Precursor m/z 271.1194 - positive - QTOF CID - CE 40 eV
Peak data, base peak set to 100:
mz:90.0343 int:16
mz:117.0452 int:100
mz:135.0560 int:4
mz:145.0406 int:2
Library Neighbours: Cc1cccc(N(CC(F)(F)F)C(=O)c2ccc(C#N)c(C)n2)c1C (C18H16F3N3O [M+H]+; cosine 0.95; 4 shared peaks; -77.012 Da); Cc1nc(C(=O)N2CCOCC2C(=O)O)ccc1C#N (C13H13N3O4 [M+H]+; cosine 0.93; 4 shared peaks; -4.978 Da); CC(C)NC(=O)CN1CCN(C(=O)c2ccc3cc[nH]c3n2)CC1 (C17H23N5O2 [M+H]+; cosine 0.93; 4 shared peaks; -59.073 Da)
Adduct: [M+H]+
Neutral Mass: 270.1117
Formula: C14H14N4O2
Groups: amide; nitrile; pyridine
Smiles: Cc1cc(CN(C)C(=O)c2ccc(C#N)c(C)n2)no1
